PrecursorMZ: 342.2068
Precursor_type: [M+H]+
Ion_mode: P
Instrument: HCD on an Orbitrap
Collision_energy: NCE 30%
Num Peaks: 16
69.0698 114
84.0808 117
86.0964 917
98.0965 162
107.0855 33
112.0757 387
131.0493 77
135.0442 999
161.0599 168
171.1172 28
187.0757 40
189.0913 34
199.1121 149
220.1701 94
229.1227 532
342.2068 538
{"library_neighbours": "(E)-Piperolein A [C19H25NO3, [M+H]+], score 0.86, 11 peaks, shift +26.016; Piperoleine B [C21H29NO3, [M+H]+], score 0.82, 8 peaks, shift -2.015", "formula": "C21H27NO3", "diagnostic_ions": "84.0808 = tetrahydropyridinium (piperidine type)", "class": "Organoheterocyclic compounds / Benzodioxoles", "np_class": "Alkaloids / Lysine alkaloids / Piperidine alkaloids", "smiles": "c12cc(C=CCCCCC=CC(=O)N3CCCCC3)ccc1OCO2", "name": "Pipernonaline"}
